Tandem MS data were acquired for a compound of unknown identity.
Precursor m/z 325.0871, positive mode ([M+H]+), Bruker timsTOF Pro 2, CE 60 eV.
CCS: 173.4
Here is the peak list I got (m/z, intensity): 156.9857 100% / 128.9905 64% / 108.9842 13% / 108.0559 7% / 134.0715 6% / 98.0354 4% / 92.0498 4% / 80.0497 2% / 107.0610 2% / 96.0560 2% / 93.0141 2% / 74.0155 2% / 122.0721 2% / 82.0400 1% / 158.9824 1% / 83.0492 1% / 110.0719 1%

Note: [M+H]+ assumed; M = 325.0871 - 1.0073 = 324.0798 Da.
Accurate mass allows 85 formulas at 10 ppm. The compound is C14H14ClFN4O2 (+2.8 ppm, 9 rings plus double bonds).
Formulas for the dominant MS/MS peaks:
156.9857 C7H3ClFO+, loss of C7H12N4O
134.0715 C7H8N3+, loss of C7H7ClFNO2
128.9905 C6H3ClF+, loss of C8H12N4O2
108.9842 C6H2Cl+, loss of C8H13FN4O2
108.0559 C5H6N3+, loss of C9H9ClFNO2
98.0354 C3H4N3O+, loss of C11H11ClFNO
The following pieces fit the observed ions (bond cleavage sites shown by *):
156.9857 *C(=O)c1ccc(Cl)cc1F
128.9905 *c1ccc(Cl)cc1F
108.9842 *c1ccc(Cl)cc1*
108.0559 *CCC(*)c1ncn[nH]1
Here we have 4-chloro-2-fluoro-N-{[(2R,5S)-5-(1H-1,2,4-triazol-5-yl)oxolan-2-yl]methyl}benzamide, C14H14ClFN4O2, whose SMILES is O=C(NCC1CCC(c2ncn[nH]2)O1)c1ccc(Cl)cc1F.
